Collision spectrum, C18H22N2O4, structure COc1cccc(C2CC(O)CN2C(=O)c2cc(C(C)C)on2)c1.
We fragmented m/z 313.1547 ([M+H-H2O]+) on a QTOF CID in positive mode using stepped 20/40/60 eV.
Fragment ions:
115.053;11% C9H7+,116.062;31% C9H8+,127.055;25% C10H7+,129.070;5% C10H9+,138.055;14% C7H8NO2+,144.058;68% C10H8O+,155.080;7% C7H11N2O2+,159.081;100% C11H11O+
